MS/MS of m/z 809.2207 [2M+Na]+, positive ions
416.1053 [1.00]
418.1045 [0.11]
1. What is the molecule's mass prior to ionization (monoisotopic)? 393.1147
2. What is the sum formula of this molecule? C21H19N3O3S
3. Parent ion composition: C42H38N6NaO6S2+
4. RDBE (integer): 14
5. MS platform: Bruker timsTOF Pro 2
6. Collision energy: 40 eV
7. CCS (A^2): 272.7
